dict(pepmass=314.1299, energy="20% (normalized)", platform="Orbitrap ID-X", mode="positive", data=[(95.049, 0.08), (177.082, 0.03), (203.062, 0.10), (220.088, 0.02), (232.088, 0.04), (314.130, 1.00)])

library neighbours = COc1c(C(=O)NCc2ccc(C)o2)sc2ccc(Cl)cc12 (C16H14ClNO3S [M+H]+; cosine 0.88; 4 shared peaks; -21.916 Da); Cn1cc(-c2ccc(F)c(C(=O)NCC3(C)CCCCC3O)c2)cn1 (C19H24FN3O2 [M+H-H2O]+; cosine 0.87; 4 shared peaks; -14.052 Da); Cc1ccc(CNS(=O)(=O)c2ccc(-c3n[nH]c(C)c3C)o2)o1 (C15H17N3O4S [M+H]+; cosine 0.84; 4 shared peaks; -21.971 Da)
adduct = [M+H]+
formula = C17H16FN3O2
groups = amide; benzene ring; furan; pyrazole; aryl fluoride
smiles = Cn1nc(-c2ccc(F)cc2)cc1C(=O)NCCc1ccoc1
